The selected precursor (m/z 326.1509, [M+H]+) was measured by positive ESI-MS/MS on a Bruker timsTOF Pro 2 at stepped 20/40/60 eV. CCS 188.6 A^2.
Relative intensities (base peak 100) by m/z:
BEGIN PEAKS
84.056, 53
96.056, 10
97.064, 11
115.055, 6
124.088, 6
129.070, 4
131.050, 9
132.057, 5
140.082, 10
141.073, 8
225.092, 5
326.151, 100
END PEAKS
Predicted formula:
C18H19N3O3
Structural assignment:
Cc1ncn(CC(O)COc2ccc(Oc3ccccc3)cc2)n1
Best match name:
1-(3-methyl-1H-1,2,4-triazol-1-yl)-3-(4-phenoxyphenoxy)propan-2-ol
